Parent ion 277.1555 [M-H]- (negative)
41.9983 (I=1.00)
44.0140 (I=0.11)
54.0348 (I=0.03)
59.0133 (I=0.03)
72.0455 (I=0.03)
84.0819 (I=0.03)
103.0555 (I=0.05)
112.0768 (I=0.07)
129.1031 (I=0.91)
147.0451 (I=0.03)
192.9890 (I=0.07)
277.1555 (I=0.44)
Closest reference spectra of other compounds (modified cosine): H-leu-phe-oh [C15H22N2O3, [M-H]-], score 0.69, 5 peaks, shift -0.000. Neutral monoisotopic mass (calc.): 278.1630. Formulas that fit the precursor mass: C15H22N2O3 (-1.0 ppm), C9H23N6O2P (+2.8 ppm), C8H22N8OS (-3.4 ppm), C8H19FN8O2 (+4.6 ppm); 6 CHNOPSFCl formulas within 5 ppm. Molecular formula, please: C15H22N2O3. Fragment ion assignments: 147.0451 C9H7O2-, 129.1031 C6H13N2O-, 112.0768 C6H10NO-, 103.0555 C8H7-, 72.0455 C3H6NO-, 54.0348 C3H4N-, 44.0140 CH2NO-, 41.9983 CNO-. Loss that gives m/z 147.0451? C6H14N2O. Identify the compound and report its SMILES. CCC(N)(CC)C(=O)NC(CC(=O)O)c1ccccc1. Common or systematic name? 3-(2-amino-2-ethylbutanamido)-3-phenylpropanoic acid. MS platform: Orbitrap ID-X, MSn scans merged into one pseudo-MS2. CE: merged NCE 20/30/40/60.
